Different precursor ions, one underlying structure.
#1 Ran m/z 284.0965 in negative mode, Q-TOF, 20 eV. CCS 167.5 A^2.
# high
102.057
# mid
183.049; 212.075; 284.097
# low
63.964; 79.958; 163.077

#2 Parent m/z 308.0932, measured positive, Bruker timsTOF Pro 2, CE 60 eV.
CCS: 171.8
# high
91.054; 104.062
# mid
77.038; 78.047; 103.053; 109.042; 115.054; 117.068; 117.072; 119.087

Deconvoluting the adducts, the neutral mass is 285.1038 from 284.0965 as [M-H]-, 285.1040 from 308.0932 as [M+Na]+.
Neutral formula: C13H19NO4S. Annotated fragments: from the [M-H]- precursor, 212.075 C10H14NO2S-, 183.049 C9H11O2S-, 102.057 C4H8NO2-, 63.964 O2S-. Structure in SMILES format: CCc1ccc(CS(=O)(=O)N(C)C(C)C(=O)O)cc1.
